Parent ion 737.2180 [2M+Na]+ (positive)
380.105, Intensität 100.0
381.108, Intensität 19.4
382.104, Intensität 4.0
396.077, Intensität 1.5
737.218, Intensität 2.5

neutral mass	357.1147
formula	C18H19N3O3S
instrument	Bruker timsTOF Pro 2
collision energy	20 eV
ccs	245.9
